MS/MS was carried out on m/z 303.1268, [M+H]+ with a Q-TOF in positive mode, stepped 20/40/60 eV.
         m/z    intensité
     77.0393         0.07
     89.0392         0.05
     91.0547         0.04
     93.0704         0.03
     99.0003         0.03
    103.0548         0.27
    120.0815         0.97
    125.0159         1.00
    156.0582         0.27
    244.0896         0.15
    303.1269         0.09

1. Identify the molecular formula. C17H19ClN2O
2. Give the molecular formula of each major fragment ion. 244.0896 C15H15ClN+, 156.0582 C8H11ClN+, 125.0159 C7H6Cl+, 120.0815 C8H10N+, 103.0548 C8H7+
3. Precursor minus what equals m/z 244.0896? C2H5NO
4. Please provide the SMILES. c1cc(Cl)ccc1CN(C)C(=O)C(N)Cc1ccccc1
